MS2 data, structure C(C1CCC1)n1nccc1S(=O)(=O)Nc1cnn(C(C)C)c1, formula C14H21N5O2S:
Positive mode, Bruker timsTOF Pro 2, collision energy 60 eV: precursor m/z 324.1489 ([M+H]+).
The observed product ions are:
High (>30%): [83.0483]
Mid (5-30%): [110.0716, 125.0954, 82.0407, 114.9962]
Low (<5%): [98.0847]
CCS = 175.1
